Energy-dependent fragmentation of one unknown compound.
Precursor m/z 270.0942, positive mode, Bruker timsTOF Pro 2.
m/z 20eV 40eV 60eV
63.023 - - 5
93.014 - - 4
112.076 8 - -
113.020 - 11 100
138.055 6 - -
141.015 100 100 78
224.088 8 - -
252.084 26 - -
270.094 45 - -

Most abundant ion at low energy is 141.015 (C7H3F2O+); at high energy it is 113.020 (C6H3F2+).
Adduct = [M+H]+
Fragments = 252.084 C13H12F2NO2+; 141.015 C7H3F2O+; 113.020 C6H3F2+
Formula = C13H13F2NO3
Smiles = CC1C(C(=O)O)CCN1C(=O)c1c(F)cccc1F
